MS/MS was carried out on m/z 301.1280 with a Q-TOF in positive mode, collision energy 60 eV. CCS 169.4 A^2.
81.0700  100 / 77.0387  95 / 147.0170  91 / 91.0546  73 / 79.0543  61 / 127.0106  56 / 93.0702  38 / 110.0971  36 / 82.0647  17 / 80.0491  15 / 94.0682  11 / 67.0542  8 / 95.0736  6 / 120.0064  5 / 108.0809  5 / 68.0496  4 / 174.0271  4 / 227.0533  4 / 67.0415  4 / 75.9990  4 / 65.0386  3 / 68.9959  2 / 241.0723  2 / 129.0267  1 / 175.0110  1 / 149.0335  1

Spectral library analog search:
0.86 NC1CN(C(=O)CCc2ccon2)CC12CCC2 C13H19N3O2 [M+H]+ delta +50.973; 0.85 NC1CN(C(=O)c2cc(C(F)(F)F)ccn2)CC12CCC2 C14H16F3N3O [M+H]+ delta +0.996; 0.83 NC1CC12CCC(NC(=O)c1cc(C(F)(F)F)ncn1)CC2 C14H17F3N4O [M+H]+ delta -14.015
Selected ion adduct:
[M+H]+
Candidate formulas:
C13H15F3N4O (+3.1 ppm), C14H24Cl2F2 (-5.3 ppm), C9H22Cl2N6O (-8.3 ppm); 37 CHNOPSFCl formulas within 10 ppm
Formula:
C13H15F3N4O
Product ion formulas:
147.0170 C5H2F3N2+, 127.0106 C5HF2N2+, 110.0971 C7H12N+, 93.0702 C7H9+, 91.0546 C7H7+, 81.0700 C6H9+, 79.0543 C6H7+, 77.0387 C6H5+
2D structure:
FC(F)(F)c1cc(C(=O)NC23CCCC2CNC3)ncn1
